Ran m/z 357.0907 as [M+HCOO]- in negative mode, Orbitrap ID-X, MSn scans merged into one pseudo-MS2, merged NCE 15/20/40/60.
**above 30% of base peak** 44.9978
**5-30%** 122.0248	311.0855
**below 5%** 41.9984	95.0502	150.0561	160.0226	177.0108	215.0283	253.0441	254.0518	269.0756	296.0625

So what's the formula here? C17H16N2O2S. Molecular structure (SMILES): Cc1cc(C(=O)NCc2ccnc(-c3ccsc3)c2)c(C)o1.
